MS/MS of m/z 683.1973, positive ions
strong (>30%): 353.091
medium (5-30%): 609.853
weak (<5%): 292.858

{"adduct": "[2M+Na]+", "neutral_mass": "330.1038", "formula": "C17H18N2O3S", "instrument": "Bruker timsTOF Pro 2", "collision_energy": "20 eV", "ccs": "235.9"}
